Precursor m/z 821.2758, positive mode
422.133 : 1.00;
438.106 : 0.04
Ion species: [2M+Na]+. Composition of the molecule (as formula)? C20H21N3O6. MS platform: Bruker timsTOF Pro 2. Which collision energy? 20 eV. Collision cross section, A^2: 269.3.
